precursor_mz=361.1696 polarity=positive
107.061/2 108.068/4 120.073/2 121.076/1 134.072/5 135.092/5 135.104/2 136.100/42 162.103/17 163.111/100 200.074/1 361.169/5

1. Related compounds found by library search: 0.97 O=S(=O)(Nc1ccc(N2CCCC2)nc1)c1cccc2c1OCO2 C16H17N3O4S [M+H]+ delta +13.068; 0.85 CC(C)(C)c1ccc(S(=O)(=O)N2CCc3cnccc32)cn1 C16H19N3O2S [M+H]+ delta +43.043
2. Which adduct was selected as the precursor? [M+H]+
3. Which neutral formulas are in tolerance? C18H24N4O2S (+0.9 ppm), C13H27F3N4S2 (-1.7 ppm), C13H25ClN8S (+3.3 ppm), C10H29ClN8S2 (-6.1 ppm); 74 CHNOPSFCl formulas within 10 ppm
4. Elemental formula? C18H24N4O2S
5. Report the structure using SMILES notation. Cc1ccc(S(=O)(=O)Nc2ccc(N3CCCC3)nc2)cc1N(C)C
6. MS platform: Bruker timsTOF Pro 2
7. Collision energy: 40 eV
8. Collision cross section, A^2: 194.7
